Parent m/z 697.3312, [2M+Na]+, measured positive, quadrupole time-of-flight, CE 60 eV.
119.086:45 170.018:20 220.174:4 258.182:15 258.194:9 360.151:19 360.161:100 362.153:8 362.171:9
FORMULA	C18H27NO3S
FRAGMENTS	360.161 C18H27NNaO3S+, 119.086 C9H11+
SMILES	Cc1cccc(C)c1CN(CC1CCCO1)C1CCS(=O)(=O)C1
NAME	3-{[(2,6-dimethylphenyl)methyl][(oxolan-2-yl)methyl]amino}-1lambda6-thiolane-1,1-dione
